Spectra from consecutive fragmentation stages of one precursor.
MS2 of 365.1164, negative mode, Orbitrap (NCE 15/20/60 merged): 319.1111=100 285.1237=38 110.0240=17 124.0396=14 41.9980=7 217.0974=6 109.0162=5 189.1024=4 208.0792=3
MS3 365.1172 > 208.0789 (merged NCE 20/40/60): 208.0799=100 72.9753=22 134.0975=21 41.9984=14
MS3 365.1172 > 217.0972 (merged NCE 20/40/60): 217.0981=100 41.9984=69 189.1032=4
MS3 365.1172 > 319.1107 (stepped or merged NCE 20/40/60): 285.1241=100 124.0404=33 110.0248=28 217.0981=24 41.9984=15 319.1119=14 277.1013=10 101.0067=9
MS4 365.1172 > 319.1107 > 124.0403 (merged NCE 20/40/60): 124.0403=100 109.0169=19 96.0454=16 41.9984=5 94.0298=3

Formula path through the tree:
C17H21N2O5S- -(C5H8O3S)-> C12H13N2O2-
C17H21N2O5S- -(CH2O2)-> C16H19N2O3S- -(C10H13NOS)-> C6H6NO2-
Which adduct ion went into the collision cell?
[M+HCOO]-
Molecular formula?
C16H20N2O3S
Tentative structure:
c1c(C)cc(C)c(NC(=O)CN2C(=O)CSC(C)C2=O)c1C
